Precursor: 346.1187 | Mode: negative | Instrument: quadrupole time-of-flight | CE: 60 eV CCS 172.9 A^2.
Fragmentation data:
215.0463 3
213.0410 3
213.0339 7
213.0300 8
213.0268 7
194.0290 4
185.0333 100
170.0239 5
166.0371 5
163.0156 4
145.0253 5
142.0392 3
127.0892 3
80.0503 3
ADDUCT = [M-H]-
NEUTRAL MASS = 347.1257
PRECURSOR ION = C15H16F4N3O2-
FRAGMENTS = 213.0410 C10H6F3NO-; 185.0333 C8H4F3N2-; 163.0156 C7H3F4-; 145.0253 C7H4F3-; 80.0503 C5H6N-
FORMULA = C15H17F4N3O2
RDBE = 7
GROUPS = amide; aniline nitrogen; benzene ring; piperidine; trifluoromethyl; aryl fluoride
SMILES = c1(C(F)(F)F)ccc(F)c(NCC(=O)N2CCCC(C(N)=O)C2)c1
